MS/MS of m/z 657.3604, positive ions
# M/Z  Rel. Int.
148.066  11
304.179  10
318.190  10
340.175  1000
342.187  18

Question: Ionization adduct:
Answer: [2M+Na]+
Question: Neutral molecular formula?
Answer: C16H23N5O2
Question: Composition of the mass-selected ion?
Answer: C32H46N10NaO4+
Question: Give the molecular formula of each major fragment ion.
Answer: 340.175 C16H23N5NaO2+
Question: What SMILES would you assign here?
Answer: C1CCC(c2ccc(N(C)C)nn2)N1C(=O)C1CN(C(C)=O)C1
Question: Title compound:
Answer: 1-(3-{2-[6-(dimethylamino)pyridazin-3-yl]pyrrolidine-1-carbonyl}azetidin-1-yl)ethan-1-one
Question: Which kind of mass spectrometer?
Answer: Bruker timsTOF Pro 2
Question: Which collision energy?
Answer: 40 eV
Question: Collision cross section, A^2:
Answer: 238.9
